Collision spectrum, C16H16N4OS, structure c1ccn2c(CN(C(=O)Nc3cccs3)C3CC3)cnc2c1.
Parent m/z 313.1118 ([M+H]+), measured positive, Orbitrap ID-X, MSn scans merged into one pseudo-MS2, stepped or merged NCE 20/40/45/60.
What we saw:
big peaks: 96.044, 119.060, 131.060, 132.068, 188.118, 313.112
mid-size peaks: 51.023, 52.031, 70.065, 78.034, 79.042, 160.087
small peaks: 104.049, 133.076
